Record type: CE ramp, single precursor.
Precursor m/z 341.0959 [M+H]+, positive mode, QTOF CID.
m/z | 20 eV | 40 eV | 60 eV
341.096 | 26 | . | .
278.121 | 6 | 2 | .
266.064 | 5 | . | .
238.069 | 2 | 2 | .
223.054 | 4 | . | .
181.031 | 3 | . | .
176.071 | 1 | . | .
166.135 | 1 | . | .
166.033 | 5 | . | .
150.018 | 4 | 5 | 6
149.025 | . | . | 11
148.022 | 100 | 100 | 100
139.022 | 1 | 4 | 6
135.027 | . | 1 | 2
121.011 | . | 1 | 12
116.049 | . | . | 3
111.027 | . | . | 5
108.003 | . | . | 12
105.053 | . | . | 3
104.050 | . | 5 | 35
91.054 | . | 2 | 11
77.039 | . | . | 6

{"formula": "C18H16N2O3S", "smiles": "O=C(Cc1ccccc1)NCC(=O)OCc1nc2ccccc2s1"}
